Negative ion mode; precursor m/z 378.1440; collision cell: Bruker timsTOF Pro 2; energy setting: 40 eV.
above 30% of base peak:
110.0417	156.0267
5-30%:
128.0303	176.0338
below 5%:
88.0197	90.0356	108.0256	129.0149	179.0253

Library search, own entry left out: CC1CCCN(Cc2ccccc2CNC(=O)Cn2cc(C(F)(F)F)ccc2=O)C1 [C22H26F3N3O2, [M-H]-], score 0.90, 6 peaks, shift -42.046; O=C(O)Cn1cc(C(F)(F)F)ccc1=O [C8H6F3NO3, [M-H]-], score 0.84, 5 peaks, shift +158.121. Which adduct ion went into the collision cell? [M-H]-. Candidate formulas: C20H24F2NO2P (0.0 ppm), C19H20F3N3O2 (+1.4 ppm), C17H17N9O2 (+2.0 ppm), C24H23ClFN (+2.6 ppm); 93 CHNOPSFCl formulas within 10 ppm. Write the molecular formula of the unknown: C19H20F3N3O2. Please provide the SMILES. O=C(Cn1cc(C(F)(F)F)ccc1=O)NCCN1CCc2ccccc2C1. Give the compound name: 2-[2-oxo-5-(trifluoromethyl)-1,2-dihydropyridin-1-yl]-N-[2-(1,2,3,4-tetrahydroisoquinolin-2-yl)ethyl]acetamide.
